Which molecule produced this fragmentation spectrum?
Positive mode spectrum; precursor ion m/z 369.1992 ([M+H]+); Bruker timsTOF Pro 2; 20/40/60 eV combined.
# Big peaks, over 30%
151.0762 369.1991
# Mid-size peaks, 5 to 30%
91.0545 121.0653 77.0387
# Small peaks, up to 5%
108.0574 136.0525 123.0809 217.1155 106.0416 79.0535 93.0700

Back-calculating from [M+H]+, 369.1992 - 1.0073 yields a neutral mass of 368.1919 Da.
Mass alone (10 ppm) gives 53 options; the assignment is C19H26F2N2O3, error +2.1 ppm, RDBE 7.
The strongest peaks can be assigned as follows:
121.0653 C8H9O+, loss of C11H18F2N2O2
108.0574 C7H8O+, loss of C12H19F2N2O2
91.0545 C7H7+, loss of C12H20F2N2O3; benzyl/tropylium
77.0387 C6H5+, loss of C13H22F2N2O3; phenyl
What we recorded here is N-{1-[(3,5-dimethoxyphenyl)methyl]pyrrolidin-3-yl}-3,3-difluorocyclopentane-1-carboxamide, with formula C19H26F2N2O3 and SMILES COc1cc(CN2CCC(NC(=O)C3CCC(F)(F)C3)C2)cc(OC)c1.
